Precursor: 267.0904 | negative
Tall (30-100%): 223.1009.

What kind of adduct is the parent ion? [M-H]-
Formulas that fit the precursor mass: C13H17ClN2O2 (-0.7 ppm), C10H20O6S (-1.4 ppm), C8H18Cl2N6 (+2.5 ppm), C9H18FN2O4P (-4.3 ppm), C10H18ClFN2O3 (-4.9 ppm); 11 CHNOPSFCl formulas within 5 ppm
What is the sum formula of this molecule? C13H17ClN2O2
Functional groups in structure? carboxylic acid, tertiary amine, benzene ring, piperazine, aryl chloride
Elucidated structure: CN1CCN(C(C(=O)O)c2cccc(Cl)c2)CC1
Which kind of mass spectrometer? Orbitrap ID-X
Collision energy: stepped or merged NCE 15/20/60
